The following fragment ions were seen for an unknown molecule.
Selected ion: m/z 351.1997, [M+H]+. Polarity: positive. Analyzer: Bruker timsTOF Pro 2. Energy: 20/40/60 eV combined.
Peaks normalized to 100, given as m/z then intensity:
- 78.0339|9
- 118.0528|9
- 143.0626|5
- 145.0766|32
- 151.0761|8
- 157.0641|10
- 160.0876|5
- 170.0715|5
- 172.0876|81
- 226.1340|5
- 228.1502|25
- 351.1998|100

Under [M+H]+, neutral M equals 351.1997 - 1.0073 = 350.1924 Da.
Within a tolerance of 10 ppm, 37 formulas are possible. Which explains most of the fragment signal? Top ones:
C20H28ClFN2 -0.2 ppm, 96%
C18H24F2N4O +1.7 ppm, 96%
C18H27FN4S -4.6 ppm, 96%
C21H23FN4 +5.0 ppm, 93%
C17H26N4O4 -8.5 ppm, 92%
Explained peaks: C18H24F2N4O ties C20H28ClFN2. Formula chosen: C18H24F2N4O (+1.7 ppm, RDBE 8).
Fragment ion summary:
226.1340 C14H16N3+, loss of C4H9F2NO
170.0715 C10H8N3+, loss of C8H17F2NO
145.0766 C9H9N2+, loss of C9H16F2N2O
118.0528 C7H6N2+, loss of C11H19F2N2O
78.0339 C5H4N+, loss of C13H21F2N3O
Spectrum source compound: n1cc2c(n1-c1ccccn1)CC(C)(C)CN(CCOCC(F)F)C2, C18H24F2N4O.
